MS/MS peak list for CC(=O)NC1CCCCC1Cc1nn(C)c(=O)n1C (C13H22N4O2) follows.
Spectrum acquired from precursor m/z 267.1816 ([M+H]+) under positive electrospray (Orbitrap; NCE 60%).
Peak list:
mz = np.array([43.0177,60.0441,69.0444,79.0539,81.0695,126.0657,128.0815,208.1442])
intensity = np.array([3,5,27,5,26,100,4,5])
